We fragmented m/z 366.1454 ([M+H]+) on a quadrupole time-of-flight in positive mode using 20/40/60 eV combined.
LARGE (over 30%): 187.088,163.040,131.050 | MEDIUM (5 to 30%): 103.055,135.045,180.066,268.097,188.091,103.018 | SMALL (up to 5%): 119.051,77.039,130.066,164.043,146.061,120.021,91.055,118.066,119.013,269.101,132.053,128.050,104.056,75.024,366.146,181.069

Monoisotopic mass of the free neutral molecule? 365.1376. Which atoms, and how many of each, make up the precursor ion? C20H20N3O4+. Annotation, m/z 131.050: C9H7O+. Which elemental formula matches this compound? C20H19N3O4. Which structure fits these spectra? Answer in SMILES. c1(C)noc(CC(NC(=O)c2cccc(C(=O)OC)c2)c2ccccc2)n1.
